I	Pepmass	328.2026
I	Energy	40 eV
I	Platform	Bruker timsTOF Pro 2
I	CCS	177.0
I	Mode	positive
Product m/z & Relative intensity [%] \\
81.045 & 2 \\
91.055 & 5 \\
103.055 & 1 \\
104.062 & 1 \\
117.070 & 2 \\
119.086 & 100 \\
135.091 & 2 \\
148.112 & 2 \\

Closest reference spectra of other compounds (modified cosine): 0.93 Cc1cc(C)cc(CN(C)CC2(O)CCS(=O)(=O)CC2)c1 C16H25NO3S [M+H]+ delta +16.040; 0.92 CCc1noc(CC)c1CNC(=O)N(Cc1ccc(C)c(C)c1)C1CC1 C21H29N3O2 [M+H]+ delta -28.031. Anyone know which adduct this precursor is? [M+H]+. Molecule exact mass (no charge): 327.1947. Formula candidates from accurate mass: C19H25N3O2 (+2.0 ppm), C17H30NO3P (-3.1 ppm), C9H23F2N9O2 (+3.2 ppm), C13H27F2N3O4 (-5.0 ppm), C14H25F4N3O (+6.0 ppm); 27 CHNOPSFCl formulas within 10 ppm. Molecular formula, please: C19H25N3O2. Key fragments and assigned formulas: 119.086 C9H11+, 91.055 C7H7+. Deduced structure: c1ccc(CN(C)C(=O)C2CCCOC2c2cn[nH]c2)c(C)c1C.
